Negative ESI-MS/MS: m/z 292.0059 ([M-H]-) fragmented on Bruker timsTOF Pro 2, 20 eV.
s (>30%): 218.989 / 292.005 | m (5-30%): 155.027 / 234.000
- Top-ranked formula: C10H12ClNO5S
- Structure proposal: O=S(=O)(NCC(=O)O)c1cc(Cl)cc(COC)c1
